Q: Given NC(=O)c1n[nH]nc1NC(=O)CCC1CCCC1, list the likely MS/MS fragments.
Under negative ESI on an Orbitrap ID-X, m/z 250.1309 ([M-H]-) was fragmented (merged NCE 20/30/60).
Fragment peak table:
strong (>30%): 126.042 [C3H4N5O-] 207.124 [C10H15N4O-] 250.130 [C11H16N5O2-]
medium (5-30%): 41.014 41.998 [CNO-] 83.036 [C2H3N4-]
weak (<5%): 66.009 [C2N3-] 140.108 [C8H14NO-] 165.103
